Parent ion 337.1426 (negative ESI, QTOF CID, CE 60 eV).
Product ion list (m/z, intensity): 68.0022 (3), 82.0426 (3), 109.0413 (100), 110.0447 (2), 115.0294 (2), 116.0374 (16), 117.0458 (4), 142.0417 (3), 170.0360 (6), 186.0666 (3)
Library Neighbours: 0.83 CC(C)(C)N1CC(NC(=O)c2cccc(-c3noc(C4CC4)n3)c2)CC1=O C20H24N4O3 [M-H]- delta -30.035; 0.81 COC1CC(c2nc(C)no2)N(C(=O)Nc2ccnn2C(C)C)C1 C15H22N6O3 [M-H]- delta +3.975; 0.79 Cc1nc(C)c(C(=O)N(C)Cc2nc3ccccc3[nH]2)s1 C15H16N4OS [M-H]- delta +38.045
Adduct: [M-H]-
Formula: C17H18N6O2
Fragments: 170.0360 C9H4N3O-, 142.0417 C8H4N3-, 117.0458 C7H5N2-, 116.0374 C7H4N2-, 109.0413 C5H5N2O-
Smiles: CC(NC(=O)c1cccc(-c2noc(C3CC3)n2)c1)c1ncnn1C
